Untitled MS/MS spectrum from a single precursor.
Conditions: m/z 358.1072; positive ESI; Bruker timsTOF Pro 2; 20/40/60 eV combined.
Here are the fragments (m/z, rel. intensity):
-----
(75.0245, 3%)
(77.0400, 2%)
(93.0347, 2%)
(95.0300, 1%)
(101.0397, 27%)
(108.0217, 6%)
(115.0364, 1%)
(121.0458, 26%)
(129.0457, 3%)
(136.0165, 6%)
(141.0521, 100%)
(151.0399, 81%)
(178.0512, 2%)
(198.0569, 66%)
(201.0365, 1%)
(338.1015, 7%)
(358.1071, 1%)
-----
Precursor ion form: [M+H]+. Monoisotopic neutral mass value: 357.0988. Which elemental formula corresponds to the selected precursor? C17H16F4NO3+. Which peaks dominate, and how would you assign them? 338.1015 C17H15F3NO3+, 198.0569 C9H9FNO3+, 151.0399 C8H7O3+. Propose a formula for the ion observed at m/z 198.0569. C9H9FNO3+. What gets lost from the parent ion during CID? FH (hydrogen fluoride) to 338.1015. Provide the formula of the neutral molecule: C17H15F4NO3. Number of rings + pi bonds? 9. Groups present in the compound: amide, methoxy, benzene ring, aryl fluoride. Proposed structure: COc1cccc(C(=O)NC(C)c2ccc(F)cc2F)c1OC(F)F.
